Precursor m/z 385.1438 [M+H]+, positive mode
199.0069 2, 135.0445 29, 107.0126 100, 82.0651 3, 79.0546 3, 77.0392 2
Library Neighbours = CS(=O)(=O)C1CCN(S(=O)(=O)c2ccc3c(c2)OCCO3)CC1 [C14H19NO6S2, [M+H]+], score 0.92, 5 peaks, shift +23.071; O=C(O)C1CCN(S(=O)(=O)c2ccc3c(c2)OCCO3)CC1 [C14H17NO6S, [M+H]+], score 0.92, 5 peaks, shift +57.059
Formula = C17H24N2O6S
Fragments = 135.0445 C8H7O2+; 107.0126 C6H3O2+; 79.0546 C6H7+
Groups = carboxylic acid, tertiary amine, sulfonamide, benzene ring, piperidine
Smiles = CCN(CC(=O)O)C1CCN(S(=O)(=O)c2cccc3c2OCCO3)CC1
Instrument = Bruker timsTOF Pro 2
Collision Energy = 60 eV
Ccs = 185.0
